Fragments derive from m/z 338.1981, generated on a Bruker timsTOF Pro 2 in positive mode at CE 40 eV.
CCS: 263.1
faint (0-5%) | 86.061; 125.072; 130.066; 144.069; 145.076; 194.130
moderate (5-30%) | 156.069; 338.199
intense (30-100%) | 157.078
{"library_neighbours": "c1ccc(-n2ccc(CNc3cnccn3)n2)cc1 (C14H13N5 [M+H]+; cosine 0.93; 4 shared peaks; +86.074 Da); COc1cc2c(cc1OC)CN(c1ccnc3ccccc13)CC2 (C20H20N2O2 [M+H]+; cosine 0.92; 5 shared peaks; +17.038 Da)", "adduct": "[M+H]+", "candidate_formulas": "C16H32FNOS2 (-0.3 ppm), C19H23N5O (+1.7 ppm), C13H28ClN5O3 (+8.2 ppm), C16H33ClNO2P (-8.7 ppm), C17H33Cl2NO (-9.2 ppm); 23 CHNOPSFCl formulas within 10 ppm", "formula": "C19H23N5O", "rdbe": "11", "smiles": "CN1CCOC(CNc2ccnc3ccccc23)C1c1ccnn1C"}
